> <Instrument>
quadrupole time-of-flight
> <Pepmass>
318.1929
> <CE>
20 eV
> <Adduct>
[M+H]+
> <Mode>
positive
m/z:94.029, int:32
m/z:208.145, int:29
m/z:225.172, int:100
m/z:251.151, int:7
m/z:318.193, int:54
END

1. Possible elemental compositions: C16H23N5O2 (+1.4 ppm), C15H28ClN3O2 (-4.4 ppm), C14H22F3N5 (+9.1 ppm); 15 CHNOPSFCl formulas within 10 ppm
2. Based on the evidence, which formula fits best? C16H23N5O2
3. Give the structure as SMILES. Cn1nc(CC2CCCCC2NC(=O)c2cc[nH]c2)n(C)c1=O
